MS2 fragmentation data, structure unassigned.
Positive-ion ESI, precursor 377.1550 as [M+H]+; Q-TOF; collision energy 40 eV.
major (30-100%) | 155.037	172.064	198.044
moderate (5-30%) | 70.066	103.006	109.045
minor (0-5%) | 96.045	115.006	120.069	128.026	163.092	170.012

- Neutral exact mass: 376.1466
- Which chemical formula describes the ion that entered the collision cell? C19H23ClFN4O+
- Assign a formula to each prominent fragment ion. 198.044 C8H9ClN3O+; 170.012 C6H5ClN3O+; 155.037 C7H8ClN2+; 115.006 C4H4ClN2+; 109.045 C7H6F+; 103.006 C3H4ClN2+; 70.066 C4H8N+
- Suggest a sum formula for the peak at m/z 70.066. C4H8N+
- What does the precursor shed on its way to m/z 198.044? C11H14FN
- Diagnostic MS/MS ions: 109.045 = fluorobenzyl; 70.066 = pyrrolinium (proline/pyrrolidine immonium)
- What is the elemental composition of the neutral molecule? C19H22ClFN4O
- DBE: 10
- Which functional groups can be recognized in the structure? urea, benzene ring, pyrrolidine, pyrazole, aryl fluoride, aryl chloride
- Write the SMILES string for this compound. O=C(NCC1(c2ccc(F)cc2)CCC1)N1CCC(n2cc(Cl)cn2)C1
